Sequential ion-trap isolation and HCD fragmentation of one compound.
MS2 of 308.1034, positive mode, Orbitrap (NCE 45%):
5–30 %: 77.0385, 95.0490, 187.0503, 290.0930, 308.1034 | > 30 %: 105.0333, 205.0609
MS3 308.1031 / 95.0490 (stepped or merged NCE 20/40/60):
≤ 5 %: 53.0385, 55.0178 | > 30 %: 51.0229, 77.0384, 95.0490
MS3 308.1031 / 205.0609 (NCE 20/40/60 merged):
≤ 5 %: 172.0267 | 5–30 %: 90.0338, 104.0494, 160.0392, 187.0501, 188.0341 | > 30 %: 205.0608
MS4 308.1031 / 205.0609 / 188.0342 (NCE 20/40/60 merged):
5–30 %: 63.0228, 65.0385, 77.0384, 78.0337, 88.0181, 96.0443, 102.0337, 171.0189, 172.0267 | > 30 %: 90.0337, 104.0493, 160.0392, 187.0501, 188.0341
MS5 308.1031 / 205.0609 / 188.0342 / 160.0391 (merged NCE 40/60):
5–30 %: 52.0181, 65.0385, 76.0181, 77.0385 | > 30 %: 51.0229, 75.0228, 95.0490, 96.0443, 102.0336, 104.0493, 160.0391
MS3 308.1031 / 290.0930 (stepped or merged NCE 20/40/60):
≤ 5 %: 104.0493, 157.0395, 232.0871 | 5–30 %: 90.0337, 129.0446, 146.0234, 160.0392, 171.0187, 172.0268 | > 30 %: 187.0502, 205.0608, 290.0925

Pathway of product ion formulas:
C17H14N3O3+, minus H2O gives C17H12N3O2+
Precursor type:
[M+H]+
Best-fit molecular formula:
C17H13N3O3
Write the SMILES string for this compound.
Cc1nc(NC(=O)c2ccccc2)nc2cc3c(cc12)OCO3
